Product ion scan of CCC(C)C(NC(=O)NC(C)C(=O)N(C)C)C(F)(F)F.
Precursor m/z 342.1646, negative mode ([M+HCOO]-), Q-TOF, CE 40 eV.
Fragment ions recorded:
68.9958 6
82.0662 77
86.0409 21
106.0469 32
128.0152 32
130.0649 5
134.0792 33
136.0625 3
140.0511 6
141.0668 100
155.0621 4
181.1011 5
193.0786 8
226.1543 12
226.1590 2
231.0965 7
236.1429 8
